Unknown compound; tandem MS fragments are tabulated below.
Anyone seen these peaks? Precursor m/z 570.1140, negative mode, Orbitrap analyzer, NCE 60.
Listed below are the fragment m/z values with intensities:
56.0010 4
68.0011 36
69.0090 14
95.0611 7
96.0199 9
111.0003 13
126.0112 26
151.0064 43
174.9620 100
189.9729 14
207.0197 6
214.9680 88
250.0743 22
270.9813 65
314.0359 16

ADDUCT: [M-H]-
FORMULA: C27H27Cl2N5O3S
SMILES: CC(C)C(N=C(NS(=O)(=O)c1ccc(Cl)cc1)N1CC(c2ccccc2)C(c2ccc(Cl)cc2)=N1)C(N)=O
